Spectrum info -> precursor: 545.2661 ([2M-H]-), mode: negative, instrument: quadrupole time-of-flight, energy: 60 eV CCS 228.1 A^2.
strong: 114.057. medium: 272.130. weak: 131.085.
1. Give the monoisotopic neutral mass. 273.1365
2. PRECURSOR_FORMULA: C32H37N2O6-
3. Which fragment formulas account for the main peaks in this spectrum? 272.130 C16H18NO3-; 114.057 C5H8NO2-
4. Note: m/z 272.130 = C16H18NO3-
5. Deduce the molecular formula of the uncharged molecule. C16H19NO3
6. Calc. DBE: 8
7. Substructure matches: carboxylic acid, amide, benzene ring, pyrrolidine
8. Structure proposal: c12cc(CC(=O)N3CCC(C(=O)O)C3)ccc1CCC2
